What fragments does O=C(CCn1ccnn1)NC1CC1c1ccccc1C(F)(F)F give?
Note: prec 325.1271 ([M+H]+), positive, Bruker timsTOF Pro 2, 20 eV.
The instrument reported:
ABUNDANT, over 30%: m/z 256.095 [C13H13F3NO+], 325.128 [C15H16F3N4O+]
LESS ABUNDANT, 5 to 30%: m/z 124.051 [C5H6N3O+], 165.052, 185.058 [C10H8F3+], 216.083 [C13H11FNO+], 236.089 [C13H12F2NO+]
LOW ABUNDANCE, up to 5%: m/z 162.072
